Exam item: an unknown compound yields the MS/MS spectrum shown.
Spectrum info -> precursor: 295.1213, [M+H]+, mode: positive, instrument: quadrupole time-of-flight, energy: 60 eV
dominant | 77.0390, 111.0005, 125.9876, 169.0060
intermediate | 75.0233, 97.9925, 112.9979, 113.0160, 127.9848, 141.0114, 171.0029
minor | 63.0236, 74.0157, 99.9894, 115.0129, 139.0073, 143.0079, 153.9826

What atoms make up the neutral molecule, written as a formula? C15H19ClN2O2. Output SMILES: COc1ccc(C(=O)N2CC3CNCC3(C)C2)c(Cl)c1.
